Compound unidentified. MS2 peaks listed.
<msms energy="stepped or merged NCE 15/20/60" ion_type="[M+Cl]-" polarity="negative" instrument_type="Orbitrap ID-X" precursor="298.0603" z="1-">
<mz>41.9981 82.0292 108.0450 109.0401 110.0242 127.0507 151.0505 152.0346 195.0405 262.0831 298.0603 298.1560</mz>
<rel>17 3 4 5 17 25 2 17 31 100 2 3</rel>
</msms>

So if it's [M+Cl]-, the molecule itself is 298.0603 - 34.9694 = 263.0909 Da.
10 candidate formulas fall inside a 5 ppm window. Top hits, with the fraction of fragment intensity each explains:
C12H13N3O4 +1.1 ppm, 100%
C10H15F2N3OS +1.9 ppm, 80%
C9H14FN3O5 -3.2 ppm, 77%
C7H14ClN7O2 +4.4 ppm, 100%
Result: C12H13N3O4 (+1.1 ppm, RDBE 8). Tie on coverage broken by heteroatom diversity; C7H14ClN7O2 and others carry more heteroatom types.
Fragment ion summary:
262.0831 C12H12N3O4-, loss of hydrogen chloride (ClH)
127.0507 C5H7N2O2-, loss of C7H6ClNO2
110.0242 C5H4NO2-, loss of C7H9ClN2O2
109.0401 C5H5N2O-, loss of C7H8ClNO3
41.9981 CNO-, loss of C11H13ClN2O3; cyanate
Suggested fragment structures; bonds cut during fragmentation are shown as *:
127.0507 *NC1CCC(=O)NC1=O
110.0242 *C1CCC(=O)NC1=O
What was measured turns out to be O=C1CCC(NC(=O)c2conc2C2CC2)C(=O)N1, i.e. C12H13N3O4.
Stereo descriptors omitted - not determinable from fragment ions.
